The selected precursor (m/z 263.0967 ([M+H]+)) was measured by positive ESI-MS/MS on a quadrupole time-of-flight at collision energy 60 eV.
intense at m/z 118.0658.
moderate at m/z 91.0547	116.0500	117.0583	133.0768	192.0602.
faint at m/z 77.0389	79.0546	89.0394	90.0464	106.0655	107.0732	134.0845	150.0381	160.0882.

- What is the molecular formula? C12H14N4OS
- Propose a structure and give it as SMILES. Cc1ccc(-c2nnc(SCCC(N)=O)[nH]2)cc1
- Which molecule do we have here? 3-{[5-(4-methylphenyl)-4H-1,2,4-triazol-3-yl]sulfanyl}propanamide
